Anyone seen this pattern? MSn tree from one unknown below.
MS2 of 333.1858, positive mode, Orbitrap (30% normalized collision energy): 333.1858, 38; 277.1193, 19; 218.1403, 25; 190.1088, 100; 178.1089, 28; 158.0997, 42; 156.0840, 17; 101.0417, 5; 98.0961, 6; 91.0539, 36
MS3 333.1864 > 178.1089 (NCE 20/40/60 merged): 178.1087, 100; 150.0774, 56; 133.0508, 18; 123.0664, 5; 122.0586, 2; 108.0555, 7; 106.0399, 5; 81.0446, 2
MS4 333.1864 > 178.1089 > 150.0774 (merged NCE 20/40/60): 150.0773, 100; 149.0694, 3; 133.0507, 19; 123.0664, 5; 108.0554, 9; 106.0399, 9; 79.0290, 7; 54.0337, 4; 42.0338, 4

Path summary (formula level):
C16H25N6S+ -(C8H13NS)-> C8H12N5+ -(C2H4)-> C6H8N5+
1. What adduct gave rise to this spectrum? [M+H]+
2. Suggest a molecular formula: C16H24N6S
3. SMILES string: Cn1cnc2c(N3CCCN(C4CCSCC4)CC3)ncnc21
